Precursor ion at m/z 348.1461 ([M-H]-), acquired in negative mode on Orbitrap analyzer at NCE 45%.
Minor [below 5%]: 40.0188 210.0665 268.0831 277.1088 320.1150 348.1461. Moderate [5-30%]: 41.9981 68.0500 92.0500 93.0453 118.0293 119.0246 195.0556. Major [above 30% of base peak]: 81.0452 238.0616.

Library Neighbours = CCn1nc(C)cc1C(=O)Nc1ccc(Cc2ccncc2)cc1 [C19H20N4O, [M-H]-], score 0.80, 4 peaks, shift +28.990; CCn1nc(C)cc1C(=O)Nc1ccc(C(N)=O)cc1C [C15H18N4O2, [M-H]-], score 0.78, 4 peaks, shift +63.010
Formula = C19H19N5O2
Precursor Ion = C19H18N5O2-
Diagnostic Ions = 41.9981 = cyanate
Smiles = CCn1nc(C)cc1C(=O)Nc1cccc(C(=O)Nc2ccccn2)c1
